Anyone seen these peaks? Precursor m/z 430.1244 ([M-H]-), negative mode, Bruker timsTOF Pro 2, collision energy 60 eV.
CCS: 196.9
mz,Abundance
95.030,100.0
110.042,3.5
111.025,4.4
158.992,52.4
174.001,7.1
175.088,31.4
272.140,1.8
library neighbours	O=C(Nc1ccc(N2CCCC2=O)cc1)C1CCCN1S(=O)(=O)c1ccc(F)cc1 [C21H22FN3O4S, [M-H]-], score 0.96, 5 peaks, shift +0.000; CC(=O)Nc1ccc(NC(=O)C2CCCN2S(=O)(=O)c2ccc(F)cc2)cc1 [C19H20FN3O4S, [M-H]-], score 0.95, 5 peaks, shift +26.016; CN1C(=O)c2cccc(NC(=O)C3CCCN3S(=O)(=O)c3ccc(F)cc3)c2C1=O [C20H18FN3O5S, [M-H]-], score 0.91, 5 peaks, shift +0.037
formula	C21H22FN3O4S
smiles	O=C(Nc1cccc(N2CCCC2=O)c1)C1CCCN1S(=O)(=O)c1ccc(F)cc1
name	1-(4-fluorobenzenesulfonyl)-N-[3-(2-oxopyrrolidin-1-yl)phenyl]pyrrolidine-2-carboxamide
